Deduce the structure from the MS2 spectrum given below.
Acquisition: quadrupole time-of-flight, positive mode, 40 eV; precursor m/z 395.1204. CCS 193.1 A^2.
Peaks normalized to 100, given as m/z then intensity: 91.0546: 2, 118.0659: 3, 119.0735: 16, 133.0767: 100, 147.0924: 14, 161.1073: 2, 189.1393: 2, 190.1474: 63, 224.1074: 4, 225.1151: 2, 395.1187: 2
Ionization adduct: [M+H]+. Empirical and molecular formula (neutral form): C19H23ClN2O3S. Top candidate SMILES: CCCCN1Cc2cccc(NS(=O)(=O)c3cc(OC)ccc3Cl)c2C1. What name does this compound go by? N-(2-butyl-2,3-dihydro-1H-isoindol-4-yl)-2-chloro-5-methoxybenzene-1-sulfonamide.
